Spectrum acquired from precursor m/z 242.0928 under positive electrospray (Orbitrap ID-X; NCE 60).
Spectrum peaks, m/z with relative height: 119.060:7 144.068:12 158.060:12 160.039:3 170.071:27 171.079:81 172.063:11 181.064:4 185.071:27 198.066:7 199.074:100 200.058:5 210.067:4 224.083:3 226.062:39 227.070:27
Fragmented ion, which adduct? [M+H]+. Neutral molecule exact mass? 241.0851. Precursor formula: C13H12N3O2+. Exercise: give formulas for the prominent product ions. 226.062 C12H8N3O2+; 171.079 C10H9N3+; 170.071 C10H8N3+. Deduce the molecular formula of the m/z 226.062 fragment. C12H8N3O2+. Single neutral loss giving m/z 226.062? CH4. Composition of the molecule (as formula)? C13H11N3O2. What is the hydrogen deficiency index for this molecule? 10. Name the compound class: Indolines. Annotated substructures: lactam; methoxy; benzene ring; imidazole. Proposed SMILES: COc1ccc2c(c1)C(=Cc1cnc[nH]1)C(=O)N2.
